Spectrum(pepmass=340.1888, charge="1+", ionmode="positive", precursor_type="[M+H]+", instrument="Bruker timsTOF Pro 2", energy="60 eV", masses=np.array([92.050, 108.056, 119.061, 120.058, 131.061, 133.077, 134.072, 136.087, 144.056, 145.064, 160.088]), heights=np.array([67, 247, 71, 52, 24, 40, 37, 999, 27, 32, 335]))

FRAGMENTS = 160.088 C9H10N3+, 136.087 C7H10N3+, 134.072 C7H8N3+, 120.058 C6H6N3+, 119.061 C7H7N2+, 108.056 C5H6N3+
FORMULA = C17H21N7O
SMILES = N(CCc1nnc2n1CCC2)C(=O)c1cc(C)nc2c1c(C)nn2C
